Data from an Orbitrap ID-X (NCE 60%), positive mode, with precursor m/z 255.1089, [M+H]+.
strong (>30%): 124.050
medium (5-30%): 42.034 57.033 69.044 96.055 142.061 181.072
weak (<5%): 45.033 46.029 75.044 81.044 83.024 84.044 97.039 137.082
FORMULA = C10H14N4O4
CLASS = Purines and purine derivatives
NAME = dyphylline
SMILES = Cn1c(=O)c2c(ncn2CC(O)CO)n(C)c1=O
MAIN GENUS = Haplophyllum
